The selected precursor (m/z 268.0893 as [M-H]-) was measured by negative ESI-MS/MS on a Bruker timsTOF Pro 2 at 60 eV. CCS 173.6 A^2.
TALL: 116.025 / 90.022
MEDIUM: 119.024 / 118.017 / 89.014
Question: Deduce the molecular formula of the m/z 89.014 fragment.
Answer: C5HN2-
Question: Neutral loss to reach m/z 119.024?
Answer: C9H8FN
Question: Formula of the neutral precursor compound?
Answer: C15H12FN3O
Question: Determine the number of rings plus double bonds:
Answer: 11
Question: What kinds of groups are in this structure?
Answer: amide; nitrile; benzene ring; aryl fluoride
Question: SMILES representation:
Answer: N#Cc1cc(C(=O)N2CCC2c2ccccc2F)c[nH]1
Question: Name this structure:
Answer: 4-[2-(2-fluorophenyl)azetidine-1-carbonyl]-1H-pyrrole-2-carbonitrile
